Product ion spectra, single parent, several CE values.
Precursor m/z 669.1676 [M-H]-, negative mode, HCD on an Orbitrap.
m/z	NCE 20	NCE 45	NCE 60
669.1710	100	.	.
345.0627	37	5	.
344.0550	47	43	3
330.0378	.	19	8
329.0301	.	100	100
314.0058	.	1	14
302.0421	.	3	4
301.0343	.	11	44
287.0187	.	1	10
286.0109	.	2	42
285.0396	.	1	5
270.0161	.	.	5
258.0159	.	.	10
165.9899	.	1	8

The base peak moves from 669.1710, C29H33O18-, at the lowest energy to 329.0301, C16H9O8-, at the highest.
{"fragments": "345.0627 C17H13O8-; 344.0550 C17H12O8-; 330.0378 C16H10O8-; 329.0301 C16H9O8-; 301.0343 C15H9O7-; 286.0109 C14H6O7-; 258.0159 C13H6O6-", "formula": "C29H34O18", "class": "Phenylpropanoids and polyketides > Flavonoids", "name": "Limocitrin 3-O-sophoroside", "smiles": "c1(O)cc(O)c(OC)c2oc(-c3ccc(O)c(OC)c3)c(OC3OC(CO)C(O)C(O)C3OC3OC(CO)C(O)C(O)C3O)c(=O)c12", "reported_from": "Paeonia tenuifolia"}
